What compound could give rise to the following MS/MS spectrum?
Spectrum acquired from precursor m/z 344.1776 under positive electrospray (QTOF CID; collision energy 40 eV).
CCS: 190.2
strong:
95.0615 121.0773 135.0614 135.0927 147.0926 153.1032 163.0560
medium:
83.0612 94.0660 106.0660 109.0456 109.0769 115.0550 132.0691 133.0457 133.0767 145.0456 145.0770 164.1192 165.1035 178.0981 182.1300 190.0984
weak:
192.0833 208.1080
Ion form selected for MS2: [M+H]+. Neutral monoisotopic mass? 343.1696. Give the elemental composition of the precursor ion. C19H23FN3O2+. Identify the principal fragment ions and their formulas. 208.1080 C10H14N3O2+, 192.0833 C11H11FNO+, 163.0560 C10H8FO+, 145.0456 C10H6F+, 135.0614 C9H8F+, 133.0457 C9H6F+, 109.0456 C7H6F+, 83.0612 C4H7N2+. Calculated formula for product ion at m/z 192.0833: C11H11FNO+. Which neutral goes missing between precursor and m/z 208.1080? C9H9F. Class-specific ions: 109.0456 = fluorobenzyl. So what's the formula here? C19H22FN3O2. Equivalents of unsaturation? 10. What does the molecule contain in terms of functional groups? amide; alcohol; benzene ring; pyrrolidine; pyrazole; aryl fluoride. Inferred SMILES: Cn1cc(C2CN(C(=O)CC=Cc3ccccc3F)CC2CO)cn1.
